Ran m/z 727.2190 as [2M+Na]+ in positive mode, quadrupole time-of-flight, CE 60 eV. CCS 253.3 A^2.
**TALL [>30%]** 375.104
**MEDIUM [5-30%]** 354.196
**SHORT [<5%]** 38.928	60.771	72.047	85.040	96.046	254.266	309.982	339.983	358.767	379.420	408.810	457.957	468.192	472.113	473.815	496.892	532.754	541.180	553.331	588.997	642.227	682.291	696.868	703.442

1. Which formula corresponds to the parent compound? C16H15F3N4O2
2. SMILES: Cc1cc(-c2nc(-c3ccc(OC(C)C)cc3C(F)(F)F)no2)n[nH]1
3. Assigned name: 5-(5-methyl-1H-pyrazol-3-yl)-3-[4-(propan-2-yloxy)-2-(trifluoromethyl)phenyl]-1,2,4-oxadiazole
